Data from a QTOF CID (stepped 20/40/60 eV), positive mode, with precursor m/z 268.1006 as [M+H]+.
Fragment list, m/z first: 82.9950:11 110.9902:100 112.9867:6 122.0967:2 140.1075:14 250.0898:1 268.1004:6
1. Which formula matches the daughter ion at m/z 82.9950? C4H3S+
2. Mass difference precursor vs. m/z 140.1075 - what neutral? C5H4O2S
3. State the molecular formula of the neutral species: C13H17NO3S
4. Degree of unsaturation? 6
5. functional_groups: carboxylic acid; amide; piperidine; thiophene
6. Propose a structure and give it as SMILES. O=C(O)CCC1CCCCN1C(=O)c1ccsc1
